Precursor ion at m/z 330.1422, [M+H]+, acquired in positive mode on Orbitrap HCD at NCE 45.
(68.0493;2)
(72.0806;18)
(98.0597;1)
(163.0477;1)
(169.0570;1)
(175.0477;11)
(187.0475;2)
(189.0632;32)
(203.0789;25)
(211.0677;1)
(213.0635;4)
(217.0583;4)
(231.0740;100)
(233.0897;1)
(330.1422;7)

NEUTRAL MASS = 329.1351
FORMULA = C15H18F3N3O2
FRAGMENTS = 231.0740 C10H10F3N2O+, 203.0789 C9H10F3N2+, 189.0632 C8H8F3N2+, 175.0477 C7H6F3N2+, 72.0806 C4H10N+
SMILES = O=C(C1CN(c2cccc(C(F)(F)F)n2)CCO1)N1CCCC1
